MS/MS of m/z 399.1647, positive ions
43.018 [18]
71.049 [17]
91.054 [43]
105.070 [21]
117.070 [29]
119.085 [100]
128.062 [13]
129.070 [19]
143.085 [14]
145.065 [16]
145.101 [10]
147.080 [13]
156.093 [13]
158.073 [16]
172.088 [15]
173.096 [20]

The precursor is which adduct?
[M+H]+
What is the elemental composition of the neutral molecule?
C19H26O9
Exercise: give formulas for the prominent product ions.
173.096 C12H13O+, 119.085 C9H11+, 117.070 C9H9+, 105.070 C8H9+, 91.054 C7H7+
Class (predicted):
Prenol lipids / Sesquiterpenoids
Write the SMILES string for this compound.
OCC(O)C(O)C(=O)OCC(=C)C12OC1C1(C)C(=CC2=O)C(O)C(O)CC1C
MS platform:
Orbitrap ID-X
CE:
NCE 60
